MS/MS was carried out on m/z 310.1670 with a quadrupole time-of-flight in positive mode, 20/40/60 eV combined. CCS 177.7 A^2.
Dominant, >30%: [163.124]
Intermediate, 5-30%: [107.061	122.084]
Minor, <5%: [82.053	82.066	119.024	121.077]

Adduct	[M+H]+
Neutral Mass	309.1590
Formula	C17H19N5O
Fragments	163.124 C10H15N2+, 122.084 C7H10N2+, 121.077 C7H9N2+, 119.024 C6H3N2O+, 107.061 C6H7N2+
Smiles	CC1(C)CN(C(=O)c2ccc(C#N)[nH]2)C1c1nccn1C1CC1
